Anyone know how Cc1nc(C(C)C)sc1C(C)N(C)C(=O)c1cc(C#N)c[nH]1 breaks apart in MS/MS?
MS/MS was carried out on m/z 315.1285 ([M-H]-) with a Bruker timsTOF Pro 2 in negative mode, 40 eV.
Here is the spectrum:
      Peak m/z  rel. int. (%)            Ion
--------------------------------------------
       148.051            100       C7H6N3O-
        91.030             97        C5H3N2-
        90.022             48        C5H2N2-
       197.112             43     C10H17N2S-
       102.038             38
       118.017             33       C6H2N2O-
       174.067             10       C9H8N3O-
       142.069              5       C7H12NS-
